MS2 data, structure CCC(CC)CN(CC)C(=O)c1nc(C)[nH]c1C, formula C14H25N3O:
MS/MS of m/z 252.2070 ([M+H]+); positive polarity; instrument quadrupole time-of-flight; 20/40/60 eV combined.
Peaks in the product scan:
above 30% of base peak: [123.0557 [C6H7N2O+]]
5-30%: [130.1594 [C8H20N+]	82.0290 [C4H4NO+]	95.0606 [C5H7N2+]	252.2075 [C14H26N3O+]]
below 5%: [168.1134 [C8H14N3O+]]
Collision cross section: 164.2
